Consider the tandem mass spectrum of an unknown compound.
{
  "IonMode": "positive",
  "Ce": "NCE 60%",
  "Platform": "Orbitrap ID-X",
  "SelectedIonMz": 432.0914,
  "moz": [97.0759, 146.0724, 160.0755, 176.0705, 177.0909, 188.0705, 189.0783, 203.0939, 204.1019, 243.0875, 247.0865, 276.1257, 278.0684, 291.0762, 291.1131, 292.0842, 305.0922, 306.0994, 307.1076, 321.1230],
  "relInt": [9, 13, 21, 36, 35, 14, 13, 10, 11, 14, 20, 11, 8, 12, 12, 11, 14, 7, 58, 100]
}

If [M+H]+ is correct, the neutral compound is 432.0914 - 1.0073 = 431.0841 Da.
Elemental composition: C20H22BrN3O3, -0.8 ppm, RDBE 11.
Explained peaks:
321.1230 C19H17N2O3+, loss of CH6BrN
307.1076 C18H15N2O3+, loss of C2H8BrN
305.0922 C18H13N2O3+, loss of C2H10BrN
291.1131 C18H15N2O2+, loss of C2H8BrNO
189.0783 C11H11NO2+, loss of C9H12BrN2O
177.0909 C11H13O2+, loss of C9H10BrN3O
176.0705 C10H10NO2+, loss of C10H13BrN2O
160.0755 C10H10NO+, loss of C10H13BrN2O2
146.0724 C10H10O+, loss of C10H13BrN3O2
Best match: (R)-1-(4-Bromophenyl)-7,8-dimethoxy-N,4-dimethyl-4,5-dihydro-3H-benzo[d][1,2]diazepine-3-carboxamide (C20H22BrN3O3), SMILES CNC(=O)N1N=C(c2ccc(Br)cc2)c2cc(OC)c(OC)cc2CC1C
